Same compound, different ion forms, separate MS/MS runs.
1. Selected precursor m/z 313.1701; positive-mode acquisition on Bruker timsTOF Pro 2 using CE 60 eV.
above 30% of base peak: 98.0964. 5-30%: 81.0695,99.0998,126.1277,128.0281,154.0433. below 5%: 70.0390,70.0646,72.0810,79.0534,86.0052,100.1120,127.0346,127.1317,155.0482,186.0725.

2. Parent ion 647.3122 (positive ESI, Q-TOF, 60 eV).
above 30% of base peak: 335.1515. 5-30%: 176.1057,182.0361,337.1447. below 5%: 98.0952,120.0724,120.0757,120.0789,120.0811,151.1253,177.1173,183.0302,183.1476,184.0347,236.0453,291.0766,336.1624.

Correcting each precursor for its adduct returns 312.1628 from 313.1701 as [M+H]+; 312.1615 from 647.3122 as [2M+Na]+.
Formula	C14H24N4O2S
Fragments	from the [M+H]+ precursor, 154.0433 C6H8N3S+, 128.0281 C4H6N3S+, 126.1277 C8H16N+, 98.0964 C6H12N+, 81.0695 C6H9+
Smiles	COCCn1cnnc1SC(C)C(=O)N1CCCCCC1
